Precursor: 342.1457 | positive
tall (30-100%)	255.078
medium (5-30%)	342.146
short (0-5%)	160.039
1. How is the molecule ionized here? [M+H]+
2. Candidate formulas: C18H19N3O4 (+2.5 ppm), C13H28ClN3OS2 (+6.4 ppm), C14H21FN5O2P (-9.6 ppm); 55 CHNOPSFCl formulas within 10 ppm
3. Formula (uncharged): C18H19N3O4
4. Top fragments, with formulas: 255.078 C14H11N2O3+
5. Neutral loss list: C4H9NO (morpholine) to 255.078
6. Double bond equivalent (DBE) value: 11
7. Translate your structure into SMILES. Cc1c(NC(=O)c2ccc(O)nc2)cccc1C(=O)N1CCOCC1
8. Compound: 6-hydroxy-N-[2-methyl-3-(morpholine-4-carbonyl)phenyl]pyridine-3-carboxamide
9. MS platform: Bruker timsTOF Pro 2
10. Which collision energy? 20 eV
11. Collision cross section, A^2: 185.4
